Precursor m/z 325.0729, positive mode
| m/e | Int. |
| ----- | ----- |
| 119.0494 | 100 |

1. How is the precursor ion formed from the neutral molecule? [M+H]+
2. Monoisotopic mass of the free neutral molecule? 324.0666
3. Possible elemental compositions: C12H8N10S (+0.7 ppm), C18H13ClN2O2 (-2.9 ppm), C9H6F2N10O2 (+4.0 ppm), C19H16OS2 (+4.2 ppm), C13H10F2N4O4 (-4.3 ppm); 49 CHNOPSFCl formulas within 5 ppm
4. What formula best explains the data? C18H13ClN2O2
5. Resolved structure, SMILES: Cc1ccc(C(=O)Oc2cc(Cl)nnc2-c2ccccc2)cc1
6. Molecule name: 6-chloro-3-phenyl-4-pyridazinyl 4-methylbenzoate
7. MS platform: Orbitrap ID-X
8. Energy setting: 20% (normalized)
